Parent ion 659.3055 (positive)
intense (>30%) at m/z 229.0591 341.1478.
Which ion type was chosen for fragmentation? [2M+Na]+. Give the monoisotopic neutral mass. 318.1580. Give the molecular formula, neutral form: C17H22N2O4. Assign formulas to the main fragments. 341.1478 C17H22N2NaO4+; 229.0591 C10H10N2NaO3+. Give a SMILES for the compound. COC1CCCCC1OC(=O)c1cccc(N2CCNC2=O)c1. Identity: 2-methoxycyclohexyl 3-(2-oxoimidazolidin-1-yl)benzoate. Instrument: Bruker timsTOF Pro 2. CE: 60 eV. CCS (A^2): 241.6.
